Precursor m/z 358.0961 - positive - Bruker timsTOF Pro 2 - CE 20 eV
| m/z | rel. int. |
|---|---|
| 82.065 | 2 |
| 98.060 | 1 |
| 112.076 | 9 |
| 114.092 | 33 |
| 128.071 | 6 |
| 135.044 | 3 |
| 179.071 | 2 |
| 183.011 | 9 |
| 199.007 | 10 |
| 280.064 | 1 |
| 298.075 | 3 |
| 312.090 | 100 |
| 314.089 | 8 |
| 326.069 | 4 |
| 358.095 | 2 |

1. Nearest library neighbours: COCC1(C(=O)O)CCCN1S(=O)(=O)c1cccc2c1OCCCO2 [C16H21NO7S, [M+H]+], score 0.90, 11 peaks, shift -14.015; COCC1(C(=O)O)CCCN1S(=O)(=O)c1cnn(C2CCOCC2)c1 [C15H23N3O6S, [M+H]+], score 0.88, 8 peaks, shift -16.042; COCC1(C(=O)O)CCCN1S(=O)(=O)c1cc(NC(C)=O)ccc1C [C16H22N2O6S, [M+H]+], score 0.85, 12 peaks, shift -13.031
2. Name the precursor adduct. [M+H]+
3. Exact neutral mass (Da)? 357.0882
4. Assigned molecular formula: C15H19NO7S
5. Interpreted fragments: 312.090 C14H18NO5S+; 199.007 C8H7O4S+; 183.011 C8H7O3S+; 114.092 C6H12NO+; 112.076 C6H10NO+
6. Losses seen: CH2O2 (formic acid (or H2O + CO)) to 312.090
7. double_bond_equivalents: 7
8. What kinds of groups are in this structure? carboxylic acid; methoxy; sulfonamide; benzene ring; pyrrolidine
9. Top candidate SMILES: COCC1(C(=O)O)CCCN1S(=O)(=O)c1cccc2c1OCCO2
